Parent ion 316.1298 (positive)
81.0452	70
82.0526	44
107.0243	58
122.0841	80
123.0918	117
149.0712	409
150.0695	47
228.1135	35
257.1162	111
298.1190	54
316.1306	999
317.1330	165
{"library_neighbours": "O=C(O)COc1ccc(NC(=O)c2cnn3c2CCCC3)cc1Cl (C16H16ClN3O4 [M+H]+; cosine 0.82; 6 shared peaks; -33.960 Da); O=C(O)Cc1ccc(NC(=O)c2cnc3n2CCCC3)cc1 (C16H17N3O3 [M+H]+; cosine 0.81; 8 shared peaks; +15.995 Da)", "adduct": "[M+H]+", "neutral_mass": "315.1219", "formula": "C16H17N3O4", "groups": "carboxylic acid, amide, methoxy, benzene ring, imidazole", "smiles": "COc1cc(NC(=O)c2cnc3n2CCCC3)ccc1C(=O)O", "instrument": "Bruker timsTOF Pro 2", "collision_energy": "20/40/60 eV combined", "ccs": "181.8"}
